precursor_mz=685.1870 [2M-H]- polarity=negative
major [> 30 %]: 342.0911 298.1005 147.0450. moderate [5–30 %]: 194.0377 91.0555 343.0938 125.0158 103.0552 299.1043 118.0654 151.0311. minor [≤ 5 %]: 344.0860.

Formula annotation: C19H18ClNO3. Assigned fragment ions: 342.0911 C19H17ClNO3-, 298.1005 C18H17ClNO-, 194.0377 C10H9ClNO-, 147.0450 C9H7O2-, 91.0555 C7H7-. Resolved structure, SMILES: O=C(O)C(Cc1ccccc1)NC(=O)C1CC1c1ccccc1Cl. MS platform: Bruker timsTOF Pro 2. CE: 60 eV. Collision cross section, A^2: 253.9.
